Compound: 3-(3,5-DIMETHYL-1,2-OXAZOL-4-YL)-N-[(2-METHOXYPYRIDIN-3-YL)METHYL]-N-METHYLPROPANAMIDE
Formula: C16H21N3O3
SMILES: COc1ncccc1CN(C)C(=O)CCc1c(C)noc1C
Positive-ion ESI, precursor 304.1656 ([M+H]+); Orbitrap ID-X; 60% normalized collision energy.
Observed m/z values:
ion at 65.0382, 54; ion at 68.0491, 39; ion at 92.0491, 72; ion at 94.0647, 172; ion at 108.0440, 34
ion at 110.0596, 999; ion at 122.0596, 221; ion at 124.0753, 25
